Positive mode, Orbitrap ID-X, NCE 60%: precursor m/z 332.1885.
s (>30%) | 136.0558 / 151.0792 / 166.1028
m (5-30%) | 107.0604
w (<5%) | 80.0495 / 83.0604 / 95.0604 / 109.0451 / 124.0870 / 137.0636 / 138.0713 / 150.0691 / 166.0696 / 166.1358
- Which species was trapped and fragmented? [M+H]+
- Predicted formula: C17H22FN5O
- Annotated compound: 1-{1-[2-(dimethylamino)-5-fluorophenyl]ethyl}-3-[(2-methylpyrimidin-4-yl)methyl]urea
- Which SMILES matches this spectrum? Cc1nccc(CNC(=O)NC(C)c2cc(F)ccc2N(C)C)n1
